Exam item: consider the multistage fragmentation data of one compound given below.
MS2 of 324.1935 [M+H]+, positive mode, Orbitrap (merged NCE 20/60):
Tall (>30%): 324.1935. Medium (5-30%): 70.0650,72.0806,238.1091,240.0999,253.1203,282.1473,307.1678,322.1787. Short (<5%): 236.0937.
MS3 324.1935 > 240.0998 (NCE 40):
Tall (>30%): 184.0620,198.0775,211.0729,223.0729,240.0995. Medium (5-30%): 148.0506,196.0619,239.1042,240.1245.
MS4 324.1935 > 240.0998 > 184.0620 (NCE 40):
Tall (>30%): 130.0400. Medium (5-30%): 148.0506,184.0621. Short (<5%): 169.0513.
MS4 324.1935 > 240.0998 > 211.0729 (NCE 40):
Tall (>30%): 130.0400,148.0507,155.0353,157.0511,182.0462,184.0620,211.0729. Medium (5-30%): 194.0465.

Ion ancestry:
C17H22N7+ -(C6H12)-> C11H10N7+ -(C2H4N2)-> C9H6N5+
C17H22N7+ -(C6H12)-> C11H10N7+ -(CH3N)-> C10H7N6+
{"formula": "C17H21N7", "class": "Diazanaphthalenes / Naphthyridines", "smiles": "N#Cc1c(N2CCCC2)nc(N)c2c(N)nc(N3CCCC3)cc12"}
